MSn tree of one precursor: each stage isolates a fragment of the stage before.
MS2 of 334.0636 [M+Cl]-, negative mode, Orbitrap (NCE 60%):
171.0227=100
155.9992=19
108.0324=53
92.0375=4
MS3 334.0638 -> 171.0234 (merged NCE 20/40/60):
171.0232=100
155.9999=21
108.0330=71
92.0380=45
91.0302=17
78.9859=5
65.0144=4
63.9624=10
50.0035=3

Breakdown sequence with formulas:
C12H17ClN3O4S- -(C6H10ClNO2)-> C6H7N2O2S-
1. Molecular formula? C12H17N3O4S
2. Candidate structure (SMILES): CS(=O)(=O)c1ccc(NC(=O)NC2CCOCC2)cn1
3. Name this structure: 3-(6-methanesulfonylpyridin-3-yl)-1-(oxan-4-yl)urea
